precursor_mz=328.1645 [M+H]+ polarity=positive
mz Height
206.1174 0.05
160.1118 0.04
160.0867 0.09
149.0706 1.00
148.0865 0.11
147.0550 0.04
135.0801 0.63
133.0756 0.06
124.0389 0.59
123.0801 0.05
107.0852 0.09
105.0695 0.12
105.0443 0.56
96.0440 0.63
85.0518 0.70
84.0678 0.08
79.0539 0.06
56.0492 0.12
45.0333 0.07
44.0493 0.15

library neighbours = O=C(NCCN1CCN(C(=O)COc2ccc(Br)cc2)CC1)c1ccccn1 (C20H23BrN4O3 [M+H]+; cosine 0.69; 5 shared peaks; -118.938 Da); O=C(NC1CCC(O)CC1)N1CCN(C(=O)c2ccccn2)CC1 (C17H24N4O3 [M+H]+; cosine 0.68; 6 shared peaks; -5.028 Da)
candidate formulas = C15H25ClF3NO (-1.4 ppm), C18H21N3O3 (-3.3 ppm), C9H23FN7O3P (-3.6 ppm); 18 CHNOPSFCl formulas within 5 ppm
formula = C18H21N3O3
fragments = 149.0706 C8H9N2O+, 135.0801 C9H11O+, 105.0443 C6H5N2+, 85.0518 C4H7NO+, 44.0493 C2H6N+
rdbe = 10
name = N-(2-{[(3,4-dimethylphenoxy)acetyl]amino}ethyl)pyridine-2-carboxamide
smiles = Cc1ccc(OCC(=O)NCCNC(=O)c2ccccn2)cc1C
instrument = Orbitrap ID-X
collision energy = 60% (normalized)
